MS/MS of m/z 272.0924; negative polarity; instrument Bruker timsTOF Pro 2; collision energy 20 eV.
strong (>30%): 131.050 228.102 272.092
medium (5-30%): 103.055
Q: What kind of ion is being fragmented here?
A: [M-H]-
Q: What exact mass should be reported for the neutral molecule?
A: 273.1001
Q: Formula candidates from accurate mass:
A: C13H17F2NOS (-0.8 ppm), C15H15NO4 (-1.6 ppm), C8H21ClN3O3P (-4.5 ppm), C7H16FN3O7 (+9.0 ppm); 26 CHNOPSFCl formulas within 10 ppm
Q: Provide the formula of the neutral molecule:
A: C15H15NO4
Q: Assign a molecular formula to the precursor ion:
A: C15H14NO4-
Q: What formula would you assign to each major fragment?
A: 228.102 C14H14NO2-, 131.050 C9H7O-, 103.055 C8H7-
Q: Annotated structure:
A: Cc1c(C(=O)N2CCC(C(=O)O)C2)oc2ccccc12
